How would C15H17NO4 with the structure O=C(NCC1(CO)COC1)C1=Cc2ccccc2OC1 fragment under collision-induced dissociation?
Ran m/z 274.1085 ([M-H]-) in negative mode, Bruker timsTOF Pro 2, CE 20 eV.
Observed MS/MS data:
abundant [>30%]: 131.0503 [C9H7O-]	244.0981 [C14H14NO3-]	274.1085 [C15H16NO4-] | less abundant [5-30%]: 214.0874 [C13H12NO2-]	226.0873 [C14H12NO2-] | low abundance [<5%]: 103.0554 [C8H7-]	174.0570 [C10H8NO2-]	183.0804	198.0916 [C13H12NO-]	242.0826 [C14H12NO3-]
Collision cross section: 166.4
